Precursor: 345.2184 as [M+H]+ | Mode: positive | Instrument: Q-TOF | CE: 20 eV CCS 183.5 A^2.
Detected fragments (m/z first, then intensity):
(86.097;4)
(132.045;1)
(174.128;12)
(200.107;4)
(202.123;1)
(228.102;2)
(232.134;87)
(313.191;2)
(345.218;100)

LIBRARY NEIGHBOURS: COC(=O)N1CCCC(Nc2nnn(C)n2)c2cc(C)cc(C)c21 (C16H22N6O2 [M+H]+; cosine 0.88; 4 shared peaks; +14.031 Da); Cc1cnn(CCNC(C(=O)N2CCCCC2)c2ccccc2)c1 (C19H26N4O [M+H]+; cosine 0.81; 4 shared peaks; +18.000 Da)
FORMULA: C20H28N2O3
RDBE: 8
SMILES: COC(=O)C1CCCC1NC(C(=O)N1CCCCC1)c1ccccc1
NAME: methyl 2-{[2-oxo-1-phenyl-2-(piperidin-1-yl)ethyl]amino}cyclopentane-1-carboxylate
